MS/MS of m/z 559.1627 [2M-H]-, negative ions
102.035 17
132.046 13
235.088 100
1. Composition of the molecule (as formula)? C16H12N2O3
2. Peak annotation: 235.088 C15H11N2O-, 132.046 C8H6NO-, 102.035 C7H4N-
3. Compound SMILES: N#Cc1cccc(C(=O)Nc2cccc(CC(=O)O)c2)c1
4. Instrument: Bruker timsTOF Pro 2
5. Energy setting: 60 eV
6. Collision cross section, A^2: 225.1
